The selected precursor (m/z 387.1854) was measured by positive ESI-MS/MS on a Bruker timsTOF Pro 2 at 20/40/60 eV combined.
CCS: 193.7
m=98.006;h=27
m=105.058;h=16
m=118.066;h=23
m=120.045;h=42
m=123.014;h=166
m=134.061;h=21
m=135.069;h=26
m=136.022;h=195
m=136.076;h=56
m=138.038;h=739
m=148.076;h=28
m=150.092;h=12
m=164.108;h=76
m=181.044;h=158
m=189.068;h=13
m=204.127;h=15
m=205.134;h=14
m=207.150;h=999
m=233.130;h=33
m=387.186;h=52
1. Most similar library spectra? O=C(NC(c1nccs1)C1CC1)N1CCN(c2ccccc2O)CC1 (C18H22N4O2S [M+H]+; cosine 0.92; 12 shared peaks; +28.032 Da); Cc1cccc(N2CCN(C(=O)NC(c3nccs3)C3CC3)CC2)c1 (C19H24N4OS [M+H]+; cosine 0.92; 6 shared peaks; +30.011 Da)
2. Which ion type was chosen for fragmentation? [M+H]+
3. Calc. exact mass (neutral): 386.1776
4. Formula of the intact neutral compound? C20H26N4O2S
5. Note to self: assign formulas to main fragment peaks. 207.150 C12H19N2O+, 181.044 C8H9N2OS+, 138.038 C7H8NS+, 136.022 C7H6NS+, 123.014 C6H5NS+
6. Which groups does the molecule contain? aniline nitrogen, urea, benzene ring, piperazine, thiazole
7. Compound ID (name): N-[cyclopropyl(1,3-thiazol-2-yl)methyl]-4-(2-ethoxyphenyl)piperazine-1-carboxamide
8. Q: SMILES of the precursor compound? CCOc1ccccc1N1CCN(C(=O)NC(c2nccs2)C2CC2)CC1
